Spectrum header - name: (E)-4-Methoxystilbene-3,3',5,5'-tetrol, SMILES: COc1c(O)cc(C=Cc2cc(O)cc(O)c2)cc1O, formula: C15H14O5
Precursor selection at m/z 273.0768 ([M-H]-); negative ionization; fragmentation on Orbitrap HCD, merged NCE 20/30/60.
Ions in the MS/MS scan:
258.0519: 100
257.0445: 84
273.0751: 23
211.0396: 17
240.0417: 9
196.0524: 8
